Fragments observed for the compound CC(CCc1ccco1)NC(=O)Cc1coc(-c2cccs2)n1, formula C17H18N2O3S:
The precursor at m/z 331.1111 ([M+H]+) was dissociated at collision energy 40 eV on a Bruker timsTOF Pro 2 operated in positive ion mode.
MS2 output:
109.0114 100
81.0344 75 C5H5O+
192.0119 64 C9H6NO2S+
164.0172 55 C8H6NOS+
136.0222 46 C7H6NS+
110.9904 40
166.0325 16 C8H8NOS+
140.1076 14 C8H14NO+
123.0810 12 C8H11O+
95.0865 6 C7H11+
191.0274 5 C9H7N2OS+
209.0386 4
138.0369 4 C7H8NS+
122.0970 3 C8H12N+
93.0703 3 C7H9+
123.0267 3
